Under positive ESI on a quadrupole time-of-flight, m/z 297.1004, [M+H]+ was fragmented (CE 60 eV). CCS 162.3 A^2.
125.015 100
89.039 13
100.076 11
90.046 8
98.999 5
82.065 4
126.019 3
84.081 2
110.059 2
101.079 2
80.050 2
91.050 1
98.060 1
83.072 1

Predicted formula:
C14H17ClN2O3
Diagnostic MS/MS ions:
125.015 = chlorobenzyl; 84.081 = tetrahydropyridinium (piperidine type)
What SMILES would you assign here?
NC(=O)C1(O)CCCN(C(=O)Cc2ccccc2Cl)C1
